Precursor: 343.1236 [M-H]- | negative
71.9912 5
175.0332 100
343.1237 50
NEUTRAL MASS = 344.1307
FORMULA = C17H20N4O2S
FRAGMENTS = 175.0332 C9H7N2S-
NAME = 3-[3-(2-oxopyrrolidin-1-yl)propyl]-1-(4-phenyl-1,3-thiazol-2-yl)urea
SMILES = O=C(NCCCN1CCCC1=O)Nc1nc(-c2ccccc2)cs1
INSTRUMENT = Bruker timsTOF Pro 2
COLLISION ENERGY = stepped 20/40/60 eV
CCS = 200.8
